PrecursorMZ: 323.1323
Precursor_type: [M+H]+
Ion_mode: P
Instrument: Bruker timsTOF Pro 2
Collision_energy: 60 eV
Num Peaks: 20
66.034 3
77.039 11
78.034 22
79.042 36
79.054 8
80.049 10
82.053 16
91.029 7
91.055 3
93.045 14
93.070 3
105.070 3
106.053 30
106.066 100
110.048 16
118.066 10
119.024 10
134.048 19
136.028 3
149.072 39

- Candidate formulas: C15H16F2N4O2 (+2.8 ppm), C11H21F3O7 (+3.4 ppm), C12H20ClF5N2 (+4.7 ppm), C10H19FN6O3S (+8.3 ppm); 50 CHNOPSFCl formulas within 10 ppm
- State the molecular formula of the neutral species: C15H16F2N4O2
- Which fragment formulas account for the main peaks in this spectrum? 106.066 C7H8N+, 106.053 C6H6N2+, 78.034 C5H4N+
- Functional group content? urea; pyridine
- Structure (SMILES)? CC(NC(=O)Nc1cccc(OCC(F)F)n1)c1cccnc1
- Compound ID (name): 3-[6-(2,2-difluoroethoxy)pyridin-2-yl]-1-[1-(pyridin-3-yl)ethyl]urea
